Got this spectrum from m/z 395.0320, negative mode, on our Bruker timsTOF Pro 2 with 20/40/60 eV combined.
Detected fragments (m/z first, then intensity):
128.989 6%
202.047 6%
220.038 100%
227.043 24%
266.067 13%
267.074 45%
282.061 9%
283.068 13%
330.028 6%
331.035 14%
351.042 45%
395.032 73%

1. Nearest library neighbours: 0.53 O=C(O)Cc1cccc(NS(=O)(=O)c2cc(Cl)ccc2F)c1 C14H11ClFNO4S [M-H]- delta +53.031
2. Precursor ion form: [M-H]-
3. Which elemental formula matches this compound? C17H11F3N2O4S
4. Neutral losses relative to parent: CO2 (carbon dioxide) to 351.042
5. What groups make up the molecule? carboxylic acid, aniline nitrogen, sulfonamide, benzene ring, aryl fluoride
6. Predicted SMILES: c1c(S(=O)(=O)Nc2ccccc2-c2cc(F)c(F)c(F)c2)c[nH]c1C(=O)O
